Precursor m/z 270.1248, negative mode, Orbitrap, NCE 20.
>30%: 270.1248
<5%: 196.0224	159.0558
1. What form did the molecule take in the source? [M-H]-
2. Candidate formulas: C15H17N3O2 (0.0 ppm), C12H21ClF3N (+2.3 ppm), C7H21N5O4S (+2.4 ppm), C8H17N9S (-2.5 ppm), C10H17F4N3O (+4.8 ppm); 10 CHNOPSFCl formulas within 5 ppm
3. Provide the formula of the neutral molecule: C15H17N3O2
4. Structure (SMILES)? O=C(CC1CCNC1)Nc1cccc(-c2cnco2)c1
